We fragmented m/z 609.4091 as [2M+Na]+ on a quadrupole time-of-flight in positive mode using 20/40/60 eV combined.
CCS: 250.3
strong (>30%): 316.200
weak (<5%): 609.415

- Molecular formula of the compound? C16H27N3O2
- Identify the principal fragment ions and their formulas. 316.200 C16H27N3NaO2+
